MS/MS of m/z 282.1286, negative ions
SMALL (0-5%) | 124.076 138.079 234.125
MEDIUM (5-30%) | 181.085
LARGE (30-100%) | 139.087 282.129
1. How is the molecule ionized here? [M-H]-
2. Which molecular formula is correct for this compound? C13H21N3O2S
3. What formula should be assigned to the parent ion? C13H20N3O2S-
4. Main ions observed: 181.085 C8H11N3O2-, 139.087 C7H11N2O-
5. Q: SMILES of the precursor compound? CSC1(CNC(=O)Nc2cc(C(C)(C)C)on2)CC1
6. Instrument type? Bruker timsTOF Pro 2
7. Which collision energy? 20 eV
8. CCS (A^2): 176.4
